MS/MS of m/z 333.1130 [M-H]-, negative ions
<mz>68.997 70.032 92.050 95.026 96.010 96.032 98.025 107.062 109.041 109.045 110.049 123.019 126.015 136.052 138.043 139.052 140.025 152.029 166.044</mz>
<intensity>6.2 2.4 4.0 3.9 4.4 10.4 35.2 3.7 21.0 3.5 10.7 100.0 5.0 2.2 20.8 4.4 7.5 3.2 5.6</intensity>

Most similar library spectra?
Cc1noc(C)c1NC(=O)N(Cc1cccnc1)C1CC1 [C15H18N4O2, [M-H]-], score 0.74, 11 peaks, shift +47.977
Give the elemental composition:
C16H19ClN4O2
Connectivity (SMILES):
Cc1noc(C)c1NC(=O)N1CCN(c2cccc(Cl)c2)CC1
Instrument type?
Bruker timsTOF Pro 2
Which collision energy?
60 eV
Collision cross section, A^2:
185.2
